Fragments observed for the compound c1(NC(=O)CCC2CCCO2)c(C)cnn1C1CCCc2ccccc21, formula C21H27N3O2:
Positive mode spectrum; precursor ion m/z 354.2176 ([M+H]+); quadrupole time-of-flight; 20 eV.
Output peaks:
98.071  16, 127.076  68, 131.086  22, 224.139  100
